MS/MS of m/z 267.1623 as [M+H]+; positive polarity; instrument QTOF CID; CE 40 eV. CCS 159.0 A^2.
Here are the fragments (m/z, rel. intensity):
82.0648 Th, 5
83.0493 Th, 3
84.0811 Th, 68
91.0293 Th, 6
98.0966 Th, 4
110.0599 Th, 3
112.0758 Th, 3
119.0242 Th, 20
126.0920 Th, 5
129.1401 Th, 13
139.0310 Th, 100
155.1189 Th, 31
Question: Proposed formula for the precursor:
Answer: C13H20FN4O+
Question: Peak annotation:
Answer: 155.1189 C8H15N2O+; 139.0310 C6H4FN2O+; 129.1401 C7H17N2+; 126.0920 C7H12NO+; 119.0242 C6H3N2O+; 91.0293 C5H3N2+; 84.0811 C5H10N+; 82.0648 C5H8N+
Question: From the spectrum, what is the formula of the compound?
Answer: C13H19FN4O
Question: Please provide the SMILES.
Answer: CN(C)CC1CCN(C(=O)Nc2ccncc2F)C1
